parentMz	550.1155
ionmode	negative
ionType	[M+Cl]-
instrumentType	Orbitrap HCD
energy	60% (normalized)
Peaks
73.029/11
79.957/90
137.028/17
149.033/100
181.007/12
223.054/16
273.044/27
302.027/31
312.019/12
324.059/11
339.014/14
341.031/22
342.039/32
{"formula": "C21H24F3N5O5S", "smiles": "Cc1[nH]nc(C(F)(F)F)c1Cc1sc2c(c1C(=O)N1CC(C)(O)CO1)c(=O)n(C)c(=O)n2C(C)C"}
